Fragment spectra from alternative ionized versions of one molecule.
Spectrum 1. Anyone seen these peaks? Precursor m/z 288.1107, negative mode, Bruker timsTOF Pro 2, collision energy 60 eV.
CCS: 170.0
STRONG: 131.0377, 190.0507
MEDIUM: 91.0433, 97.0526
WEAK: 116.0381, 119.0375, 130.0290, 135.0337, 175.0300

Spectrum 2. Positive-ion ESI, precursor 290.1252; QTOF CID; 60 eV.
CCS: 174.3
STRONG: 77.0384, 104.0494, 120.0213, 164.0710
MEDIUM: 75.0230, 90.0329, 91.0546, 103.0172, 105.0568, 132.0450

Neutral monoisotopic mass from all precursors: 289.1180 from 288.1107 as [M-H]-, 289.1179 from 290.1252 as [M+H]+.
Proposed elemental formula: C13H15N5O3. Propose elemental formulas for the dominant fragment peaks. from the [M+H]+ precursor, 132.0450 C8H6NO+; 120.0213 C5H2N3O+; 104.0494 C7H6N+; 91.0546 C7H7+; 77.0384 C6H5+. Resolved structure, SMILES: CCc1nnnn1CC(=O)Nc1ccc(C(=O)OC)cc1. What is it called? methyl 4-[2-(5-ethyl-1H-1,2,3,4-tetrazol-1-yl)acetamido]benzoate.
